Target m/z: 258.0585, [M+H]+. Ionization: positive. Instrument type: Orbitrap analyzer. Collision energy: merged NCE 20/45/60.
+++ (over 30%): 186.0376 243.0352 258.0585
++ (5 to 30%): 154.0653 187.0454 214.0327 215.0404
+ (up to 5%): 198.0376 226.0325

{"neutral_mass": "257.0510", "precursor_ion": "C14H12NO2S+", "fragments": "243.0352 C13H9NO2S+, 226.0325 C13H8NOS+, 215.0404 C12H9NOS+, 214.0327 C12H8NOS+, 198.0376 C12H8NS+", "formula": "C14H11NO2S", "rdbe": "10", "class": "Methoxyphenols", "smiles": "COc1cc(-c2nc3ccccc3s2)ccc1O"}
